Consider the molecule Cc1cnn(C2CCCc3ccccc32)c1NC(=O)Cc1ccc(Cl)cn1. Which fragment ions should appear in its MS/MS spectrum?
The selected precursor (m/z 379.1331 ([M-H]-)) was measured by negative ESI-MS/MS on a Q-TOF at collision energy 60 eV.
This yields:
96.056 ... 8, 126.012 ... 100, 127.009 ... 2, 151.991 ... 10
CCS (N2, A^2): 192.4
